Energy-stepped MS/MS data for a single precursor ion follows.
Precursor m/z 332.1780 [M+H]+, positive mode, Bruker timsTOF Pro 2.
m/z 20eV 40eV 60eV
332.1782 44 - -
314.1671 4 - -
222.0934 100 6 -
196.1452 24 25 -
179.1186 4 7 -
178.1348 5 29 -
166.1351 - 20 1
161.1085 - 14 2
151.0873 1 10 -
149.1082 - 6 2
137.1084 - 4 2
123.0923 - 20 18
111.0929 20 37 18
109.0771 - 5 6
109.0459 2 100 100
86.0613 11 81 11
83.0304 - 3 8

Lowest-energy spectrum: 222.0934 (C12H13FNO2+) on top. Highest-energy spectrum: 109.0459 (C7H6F+) on top.
- Note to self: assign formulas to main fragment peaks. 222.0934 C12H13FNO2+; 111.0929 C6H11N2+; 109.0459 C7H6F+; 86.0613 C4H8NO+
- Which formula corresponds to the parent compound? C18H22FN3O2
- What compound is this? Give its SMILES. c1(C)c(C2OCCC2NC(=O)Cc2ccccc2F)c(C)nn1C
- Title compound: 2-(2-fluorophenyl)-N-[(2R,3S)-2-(1,3,5-trimethyl-1H-pyrazol-4-yl)oxolan-3-yl]acetamide
